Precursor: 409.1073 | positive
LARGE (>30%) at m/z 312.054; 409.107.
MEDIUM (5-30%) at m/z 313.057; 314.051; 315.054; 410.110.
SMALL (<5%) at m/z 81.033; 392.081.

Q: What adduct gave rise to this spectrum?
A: [M+H]+
Q: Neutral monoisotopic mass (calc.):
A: 408.0989
Q: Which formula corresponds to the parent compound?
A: C21H17ClN4O3
Q: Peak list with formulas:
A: 392.081 C21H15ClN3O3+, 312.054 C16H11ClN3O2+
Q: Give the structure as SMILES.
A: O=C(NCc1ccco1)c1ccccc1NCc1cc(=O)n2cc(Cl)ccc2n1
Q: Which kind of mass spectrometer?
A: Bruker timsTOF Pro 2
Q: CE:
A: 20 eV
Q: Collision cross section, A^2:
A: 195.2
